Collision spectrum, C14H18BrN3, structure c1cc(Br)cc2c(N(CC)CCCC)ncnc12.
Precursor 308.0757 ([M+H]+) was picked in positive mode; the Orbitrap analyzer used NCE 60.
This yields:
high [above 30% of base peak]: [206.9553 [C8H4BrN2+], 223.9819 [C8H7BrN3+], 252.0134 [C10H11BrN3+]]
mid [5-30%]: [166.0234, 179.0312, 196.9702, 207.0501, 208.9707 [C8H6BrN2+]]
